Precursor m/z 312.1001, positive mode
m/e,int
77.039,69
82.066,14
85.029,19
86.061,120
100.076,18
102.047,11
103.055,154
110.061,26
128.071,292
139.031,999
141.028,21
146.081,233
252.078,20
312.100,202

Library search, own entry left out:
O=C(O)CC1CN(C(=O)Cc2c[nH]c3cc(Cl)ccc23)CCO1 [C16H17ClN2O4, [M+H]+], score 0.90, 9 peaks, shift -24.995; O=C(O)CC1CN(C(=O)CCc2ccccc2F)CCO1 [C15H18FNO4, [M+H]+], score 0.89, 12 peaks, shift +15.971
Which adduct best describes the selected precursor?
[M+H]+
So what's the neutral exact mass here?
311.0924
Formula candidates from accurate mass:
C15H18ClNO4 (+1.2 ppm), C16H19ClFNS (+5.6 ppm), C21H13NO2 (-5.8 ppm), C16H13N3O4 (+7.1 ppm), C10H18FN3O5S (-7.4 ppm); 51 CHNOPSFCl formulas within 10 ppm
Neutral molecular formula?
C15H18ClNO4
Which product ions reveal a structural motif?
77.039 = phenyl
Structure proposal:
Cc1cccc(Cl)c1CC(=O)N1CCOC(CC(=O)O)C1
Instrument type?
Bruker timsTOF Pro 2
CE:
20/40/60 eV combined
Collision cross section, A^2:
167.8
